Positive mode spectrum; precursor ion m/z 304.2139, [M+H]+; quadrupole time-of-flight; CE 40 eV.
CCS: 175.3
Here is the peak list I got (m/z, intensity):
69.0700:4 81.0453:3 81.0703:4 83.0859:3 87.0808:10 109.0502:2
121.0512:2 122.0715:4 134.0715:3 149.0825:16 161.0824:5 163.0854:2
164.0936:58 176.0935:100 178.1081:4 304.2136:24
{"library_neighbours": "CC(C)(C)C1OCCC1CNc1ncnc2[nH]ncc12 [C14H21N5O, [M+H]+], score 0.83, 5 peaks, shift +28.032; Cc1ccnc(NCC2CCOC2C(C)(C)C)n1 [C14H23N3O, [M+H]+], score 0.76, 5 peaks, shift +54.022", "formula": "C16H25N5O", "fragments": "176.0935 C8H10N5+; 164.0936 C7H10N5+; 149.0825 C7H9N4+", "rdbe": "7", "smiles": "Cc1nc2ncnn2c(NCC2CCOC2C(C)(C)C)c1C", "name": "N-{[(2S,3R)-2-tert-butyloxolan-3-yl]methyl}-5,6-dimethyl-[1,2,4]triazolo[1,5-a]pyrimidin-7-amine"}
